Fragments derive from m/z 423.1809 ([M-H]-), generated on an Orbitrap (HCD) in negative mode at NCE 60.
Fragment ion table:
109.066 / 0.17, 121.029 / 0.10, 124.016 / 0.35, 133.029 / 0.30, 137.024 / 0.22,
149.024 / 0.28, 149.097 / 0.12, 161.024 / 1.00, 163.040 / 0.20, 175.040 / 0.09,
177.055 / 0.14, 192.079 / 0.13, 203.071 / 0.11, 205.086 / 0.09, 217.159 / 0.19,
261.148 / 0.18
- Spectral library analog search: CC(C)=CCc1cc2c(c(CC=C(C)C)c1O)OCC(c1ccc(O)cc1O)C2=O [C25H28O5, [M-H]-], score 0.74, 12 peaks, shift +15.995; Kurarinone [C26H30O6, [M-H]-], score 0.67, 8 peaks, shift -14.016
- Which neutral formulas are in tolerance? C12H29N10O3PS (-0.2 ppm), C25H28O6 (-1.0 ppm), C18H25FN6O5 (+2.7 ppm), C18H33FN2O4S2 (+3.8 ppm), C13H31F3N6O2S2 (-4.8 ppm); 72 CHNOPSFCl formulas within 5 ppm
- MolecularFormula: C25H28O6
- Peak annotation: 217.159 C15H21O-, 163.040 C9H7O3-, 161.024 C9H5O3-, 149.024 C8H5O3-, 133.029 C8H5O2-
- Lost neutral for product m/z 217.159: C10H6O5
- Hydrogen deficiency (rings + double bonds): 12
- To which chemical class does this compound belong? Isoflavonoids / Isoflavans
- Predicted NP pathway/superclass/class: Shikimates and Phenylpropanoids > Isoflavonoids > Isoflavanones
- Predicted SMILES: CC(C)=CCc1c(O)c(CC=C(C)C)c2c(c1O)C(=O)C(c1ccc(O)cc1O)CO2
- Library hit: Orientanol E
- Taxa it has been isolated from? Erythrina variegata, Erythrina addisoniae
